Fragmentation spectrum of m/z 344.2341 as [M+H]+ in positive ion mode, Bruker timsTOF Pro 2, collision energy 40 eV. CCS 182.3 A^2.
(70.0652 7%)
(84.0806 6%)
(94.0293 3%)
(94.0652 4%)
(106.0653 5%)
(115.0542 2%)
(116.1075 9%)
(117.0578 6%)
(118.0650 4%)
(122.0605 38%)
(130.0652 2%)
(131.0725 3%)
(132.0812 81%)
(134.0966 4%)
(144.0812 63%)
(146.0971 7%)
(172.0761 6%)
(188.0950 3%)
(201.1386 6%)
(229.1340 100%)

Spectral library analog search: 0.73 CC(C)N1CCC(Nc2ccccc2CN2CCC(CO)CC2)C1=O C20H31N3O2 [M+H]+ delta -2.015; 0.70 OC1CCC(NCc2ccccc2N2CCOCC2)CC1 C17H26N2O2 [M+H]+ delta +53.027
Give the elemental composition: C20H29N3O2
Does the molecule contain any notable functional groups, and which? lactam; alcohol; tertiary amine; aniline nitrogen; benzene ring; piperidine
What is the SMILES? C=CCN1CCC(Nc2ccccc2CN2CCC(CO)CC2)C1=O
